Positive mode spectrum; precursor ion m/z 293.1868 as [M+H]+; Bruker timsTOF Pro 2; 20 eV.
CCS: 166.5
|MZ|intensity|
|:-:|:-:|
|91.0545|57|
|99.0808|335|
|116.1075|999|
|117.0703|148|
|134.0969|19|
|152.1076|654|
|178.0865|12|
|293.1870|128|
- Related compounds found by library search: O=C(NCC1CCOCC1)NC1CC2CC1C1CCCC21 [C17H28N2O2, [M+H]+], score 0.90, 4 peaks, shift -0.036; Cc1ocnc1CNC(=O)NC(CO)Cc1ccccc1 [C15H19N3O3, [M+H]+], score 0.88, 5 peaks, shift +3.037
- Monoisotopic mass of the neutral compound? 292.1787
- Formula: C16H24N2O3
- What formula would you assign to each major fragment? 152.1076 C9H14NO+; 117.0703 C9H9+; 116.1075 C6H14NO+; 99.0808 C6H11O+; 91.0545 C7H7+
- Which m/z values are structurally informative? 91.0545 = benzyl/tropylium
- SMILES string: O=C(NC(CO)Cc1ccccc1)NC(C)C1CCCO1
- Best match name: 1-[(2S)-1-hydroxy-3-phenylpropan-2-yl]-3-[1-(oxolan-2-yl)ethyl]urea
